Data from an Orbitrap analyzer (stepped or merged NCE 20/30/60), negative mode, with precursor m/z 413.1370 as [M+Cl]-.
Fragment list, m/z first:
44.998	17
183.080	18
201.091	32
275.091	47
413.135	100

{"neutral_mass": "378.1679", "formula": "C20H26O7", "fragments": "201.091 C13H13O2-, 44.998 CHO2-", "class": "Prenol lipids / Terpene lactones", "smiles": "C=C1C(=O)OC2C=C(CO)CCC=C(C=O)C(O)C(OC(=O)C(C)CC)C12", "reported_from": "Lecocarpus pinnatifidus, Acanthospermum hispidum"}
